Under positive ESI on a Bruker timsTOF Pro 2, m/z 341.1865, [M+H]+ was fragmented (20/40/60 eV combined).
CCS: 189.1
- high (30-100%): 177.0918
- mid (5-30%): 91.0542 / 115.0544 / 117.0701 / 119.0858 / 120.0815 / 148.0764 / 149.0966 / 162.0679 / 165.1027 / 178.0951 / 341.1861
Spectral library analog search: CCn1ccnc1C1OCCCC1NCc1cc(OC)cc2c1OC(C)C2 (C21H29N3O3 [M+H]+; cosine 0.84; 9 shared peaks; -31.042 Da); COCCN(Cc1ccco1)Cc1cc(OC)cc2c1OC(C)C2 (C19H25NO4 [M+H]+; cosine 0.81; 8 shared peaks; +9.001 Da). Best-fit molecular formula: C20H24N2O3. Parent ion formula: C20H25N2O3+. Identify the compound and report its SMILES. c1c(C)cc2c(c1OC)OCCC2NC(=O)CCCc1ccccn1.
